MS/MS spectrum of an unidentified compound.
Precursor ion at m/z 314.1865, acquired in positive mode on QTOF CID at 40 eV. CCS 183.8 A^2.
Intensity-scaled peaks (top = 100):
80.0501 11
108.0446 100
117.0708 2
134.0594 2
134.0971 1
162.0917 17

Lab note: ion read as [M+H]+, so M = 314.1865 - 1.0073 = 313.1792 Da.
Elemental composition C18H23N3O2 (+0.6 ppm, RDBE 9), picked from 26 formulas within 10 ppm.
Identify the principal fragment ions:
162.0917 C10H12NO+, loss of C8H12N2O
108.0446 C6H6NO+, loss of C12H18N2O
80.0501 C5H6N+, loss of C13H18N2O2
Fragment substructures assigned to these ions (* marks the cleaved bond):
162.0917 *Cc1ccc(OCC2CC2)nc1
108.0446 *c1ccnc(OC)c1
So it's COc1cc(C(C)NCc2ccc(OCC3CC3)nc2)ccn1, which fits C18H23N3O2.
Why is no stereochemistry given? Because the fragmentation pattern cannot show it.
